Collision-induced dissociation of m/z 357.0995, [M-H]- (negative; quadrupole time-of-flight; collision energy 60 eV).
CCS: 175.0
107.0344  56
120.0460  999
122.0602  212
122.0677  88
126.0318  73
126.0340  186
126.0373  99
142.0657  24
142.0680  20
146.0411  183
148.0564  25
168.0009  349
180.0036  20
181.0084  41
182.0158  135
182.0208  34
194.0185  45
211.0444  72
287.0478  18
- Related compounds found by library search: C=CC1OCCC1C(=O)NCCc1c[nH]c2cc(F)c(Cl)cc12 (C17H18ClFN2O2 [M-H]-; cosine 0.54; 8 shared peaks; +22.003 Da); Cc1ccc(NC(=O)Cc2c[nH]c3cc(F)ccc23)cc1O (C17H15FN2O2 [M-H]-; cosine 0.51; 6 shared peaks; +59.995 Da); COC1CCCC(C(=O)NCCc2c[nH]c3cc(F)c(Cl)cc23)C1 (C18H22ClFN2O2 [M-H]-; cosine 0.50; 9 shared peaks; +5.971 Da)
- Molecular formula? C17H18ClF3N2O
- Proposed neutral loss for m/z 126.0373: C11H12ClF2N
- Output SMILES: O=C(NCCc1c[nH]c2cc(F)c(Cl)cc12)C1CCCC(F)(F)C1
